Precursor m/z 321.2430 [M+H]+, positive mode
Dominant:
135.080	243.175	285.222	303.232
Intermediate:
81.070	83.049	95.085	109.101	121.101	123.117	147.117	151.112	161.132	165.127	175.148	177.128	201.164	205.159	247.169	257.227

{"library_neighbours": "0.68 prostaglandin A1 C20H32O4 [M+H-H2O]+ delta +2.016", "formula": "C20H32O3", "fragments": "303.232 C20H31O2+; 285.222 C20H29O+; 135.080 C9H11O+", "neutral_losses": "H2O (water) to 303.232; H4O2 (two waters) to 285.222", "class": "Prenol lipids / Diterpenoids", "smiles": "CC1=CC(=O)CC2C1(C)CCC(C)C2(C)CCC(C)CC(=O)O", "name": "DITERPENE DERIV 329", "main_family": "Asteraceae", "instrument": "Orbitrap ID-X", "collision_energy": "NCE 30"}
